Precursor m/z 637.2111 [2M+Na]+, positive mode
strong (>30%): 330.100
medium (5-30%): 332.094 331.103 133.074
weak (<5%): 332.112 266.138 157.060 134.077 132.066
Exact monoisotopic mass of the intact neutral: 307.1103
Determine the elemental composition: C13H17N5O2S
Deduce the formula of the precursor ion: C26H34N10NaO4S2+
Groups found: sulfonamide; imidazole; pyrimidine
What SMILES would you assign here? CCn1cc(S(=O)(=O)Nc2nccc(C3CC3)n2)nc1C
Instrument: Bruker timsTOF Pro 2
Which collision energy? 60 eV
Collision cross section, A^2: 249.7
